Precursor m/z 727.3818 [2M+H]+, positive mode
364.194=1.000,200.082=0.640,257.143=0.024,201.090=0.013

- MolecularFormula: C18H23F2N5O
- Hydrogen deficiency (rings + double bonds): 9
- Structure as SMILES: CCc1nc(-c2ccc(C(=O)N3CCCN(CC(F)F)CC3)cc2)n[nH]1
- Instrument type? Bruker timsTOF Pro 2
- Collision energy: stepped 20/40/60 eV
- Collision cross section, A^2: 265.2
